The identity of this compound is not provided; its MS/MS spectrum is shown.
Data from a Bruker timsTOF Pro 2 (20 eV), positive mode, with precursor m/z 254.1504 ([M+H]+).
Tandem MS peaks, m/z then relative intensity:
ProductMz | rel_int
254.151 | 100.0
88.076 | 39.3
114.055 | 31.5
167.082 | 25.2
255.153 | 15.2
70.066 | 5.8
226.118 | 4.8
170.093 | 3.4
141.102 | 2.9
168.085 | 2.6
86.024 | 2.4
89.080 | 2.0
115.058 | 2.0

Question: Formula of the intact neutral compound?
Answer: C12H19N3O3
Question: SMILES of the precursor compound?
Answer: CC(C)(C)c1cc(NC(=O)N2CCC(O)C2)no1
